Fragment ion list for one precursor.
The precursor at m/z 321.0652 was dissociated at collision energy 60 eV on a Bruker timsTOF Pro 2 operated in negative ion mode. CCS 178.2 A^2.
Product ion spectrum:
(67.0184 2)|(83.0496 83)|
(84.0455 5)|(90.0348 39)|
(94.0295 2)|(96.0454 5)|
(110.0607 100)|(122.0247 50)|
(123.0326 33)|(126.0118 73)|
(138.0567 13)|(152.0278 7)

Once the [M-H]- adduct is accounted for, M = 321.0652 + 1.0073 = 322.0725 Da.
For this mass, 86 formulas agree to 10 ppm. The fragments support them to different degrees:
C10H12F2N4O6 0.0 ppm, 100%
C14H7FN8O -0.6 ppm, 100%
C15H15ClN2O4 +1.4 ppm, 100%
C16H11ClN6 -2.8 ppm, 100%
Candidates C15H15ClN2O4 and C16H11ClN6 share identical fragment coverage; final call C15H15ClN2O4 (+1.4 ppm, RDBE 9).
Product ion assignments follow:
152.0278 C8H7ClN-, loss of C7H7NO4
138.0567 C7H8NO2-, loss of C8H6ClNO2
126.0118 C6H5ClN-, loss of C9H9NO4
122.0247 C6H4NO2-, loss of C9H10ClNO2
110.0607 C6H8NO-, loss of C9H6ClNO3
96.0454 C5H6NO-, loss of C10H8ClNO3
90.0348 C6H4N-, loss of C9H10ClNO4
84.0455 C4H6NO-, loss of C11H8ClNO3
Bond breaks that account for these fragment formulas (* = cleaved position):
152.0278 *CCN(*)c1ccccc1Cl
126.0118 *N(*)c1ccccc1Cl
We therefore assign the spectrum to O=C1C(NC(=O)C2(C(=O)O)CC2)CCN1c1ccccc1Cl, a compound of formula C15H15ClN2O4.
